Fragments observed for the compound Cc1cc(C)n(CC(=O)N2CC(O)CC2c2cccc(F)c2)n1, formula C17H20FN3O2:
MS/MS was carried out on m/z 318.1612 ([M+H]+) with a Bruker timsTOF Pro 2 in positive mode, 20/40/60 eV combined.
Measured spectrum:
Faint (0-5%): 68.0503 [C4H6N+]	79.0545 [C6H7+]	82.0659 [C5H8N+]	97.0765 [C5H9N2+]	109.0452 [C7H6F+]	146.0532 [C10H7F+]	147.0606 [C10H8F+]	154.0979 [C7H12N3O+]	159.0612	178.0978 [C9H12N3O+]. Moderate (5-30%): 196.1085 [C9H14N3O2+]	300.1511 [C17H19FN3O+]. Intense (30-100%): 109.0764 [C6H9N2+]	318.1617 [C17H21FN3O2+].
Ion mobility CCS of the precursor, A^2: 171.8
